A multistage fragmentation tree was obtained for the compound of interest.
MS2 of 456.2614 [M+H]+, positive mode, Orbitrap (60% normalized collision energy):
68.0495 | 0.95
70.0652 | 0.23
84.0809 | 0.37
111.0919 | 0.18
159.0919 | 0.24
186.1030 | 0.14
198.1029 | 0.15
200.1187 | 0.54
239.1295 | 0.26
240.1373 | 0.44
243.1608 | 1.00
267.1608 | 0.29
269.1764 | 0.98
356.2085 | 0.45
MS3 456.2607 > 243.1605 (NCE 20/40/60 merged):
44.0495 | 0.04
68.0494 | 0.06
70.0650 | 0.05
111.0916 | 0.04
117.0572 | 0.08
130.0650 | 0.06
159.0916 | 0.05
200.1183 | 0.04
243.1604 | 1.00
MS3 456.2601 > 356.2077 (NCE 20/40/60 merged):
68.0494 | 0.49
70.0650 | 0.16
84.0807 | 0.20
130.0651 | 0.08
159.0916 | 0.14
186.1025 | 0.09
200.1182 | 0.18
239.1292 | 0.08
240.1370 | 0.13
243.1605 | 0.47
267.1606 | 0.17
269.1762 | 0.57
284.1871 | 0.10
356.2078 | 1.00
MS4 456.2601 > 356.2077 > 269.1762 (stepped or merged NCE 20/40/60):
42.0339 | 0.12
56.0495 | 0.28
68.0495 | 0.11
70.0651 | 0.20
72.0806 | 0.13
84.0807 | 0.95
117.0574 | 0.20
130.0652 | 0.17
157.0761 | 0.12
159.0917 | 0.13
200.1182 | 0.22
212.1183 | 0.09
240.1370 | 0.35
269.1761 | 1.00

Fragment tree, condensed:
C24H34N5O4+ -(C10H15NO4)-> C14H19N4+
C24H34N5O4+ -(C5H8O2)-> C19H26N5O2+ -(C3H5NO2)-> C16H21N4+
1. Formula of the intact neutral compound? C24H33N5O4
2. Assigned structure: O=C(O)C1CC(N2CCN(c3cc(C)nn3-c3ccccc3)CC2)CN1C(=O)OC(C)(C)C
